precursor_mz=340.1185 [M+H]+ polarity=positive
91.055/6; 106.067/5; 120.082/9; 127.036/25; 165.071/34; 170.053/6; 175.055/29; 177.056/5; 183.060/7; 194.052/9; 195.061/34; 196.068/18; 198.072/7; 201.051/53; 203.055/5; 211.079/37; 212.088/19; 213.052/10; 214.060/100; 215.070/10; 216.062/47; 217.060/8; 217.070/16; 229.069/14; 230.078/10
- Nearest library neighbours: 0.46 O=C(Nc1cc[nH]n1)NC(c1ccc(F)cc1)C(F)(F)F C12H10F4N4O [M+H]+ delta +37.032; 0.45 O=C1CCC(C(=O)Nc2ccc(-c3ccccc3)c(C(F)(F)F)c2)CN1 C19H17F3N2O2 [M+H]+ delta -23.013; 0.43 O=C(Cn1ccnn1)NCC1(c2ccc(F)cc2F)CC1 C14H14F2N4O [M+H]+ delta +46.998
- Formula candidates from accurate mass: C13H23Cl2N3O3 (-1.2 ppm), C10H19FN5O5P (+1.3 ppm), C17H19F2NO2S (+2.3 ppm), C20H18FNOS (+5.6 ppm), C10H16F3N7OS (+6.8 ppm); 68 CHNOPSFCl formulas within 10 ppm
- What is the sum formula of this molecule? C17H19F2NO2S
- Best-matching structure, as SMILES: Fc1cc(CNc2cccc(CS(=O)(=O)C(C)C)c2)ccc1F
- MS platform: Bruker timsTOF Pro 2
- Energy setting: 60 eV
- Collision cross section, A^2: 182.2
